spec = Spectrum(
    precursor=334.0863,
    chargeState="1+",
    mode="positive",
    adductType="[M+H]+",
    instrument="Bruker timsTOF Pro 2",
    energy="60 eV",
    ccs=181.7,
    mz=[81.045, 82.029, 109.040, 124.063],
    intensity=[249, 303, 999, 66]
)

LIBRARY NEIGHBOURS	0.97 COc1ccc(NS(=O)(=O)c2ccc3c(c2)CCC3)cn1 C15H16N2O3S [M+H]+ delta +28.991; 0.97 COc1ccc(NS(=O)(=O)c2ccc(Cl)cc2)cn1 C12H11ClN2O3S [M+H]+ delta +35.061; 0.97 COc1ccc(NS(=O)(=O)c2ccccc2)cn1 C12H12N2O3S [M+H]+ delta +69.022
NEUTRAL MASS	333.0783
CANDIDATE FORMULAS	C15H15N3O4S (+2.1 ppm), C12H19ClF3NO2S (+3.9 ppm), C10H15F4N3O3S (+6.0 ppm), C11H8F5N7 (+8.7 ppm); 76 CHNOPSFCl formulas within 10 ppm
FORMULA	C15H15N3O4S
GROUPS	lactam; methoxy; sulfonamide; benzene ring; pyridine
SMILES	COc1ccc(NS(=O)(=O)c2ccc3c(c2)CC(=O)N3C)cn1
NAME	N-(6-methoxypyridin-3-yl)-1-methyl-2-oxo-2,3-dihydro-1H-indole-5-sulfonamide
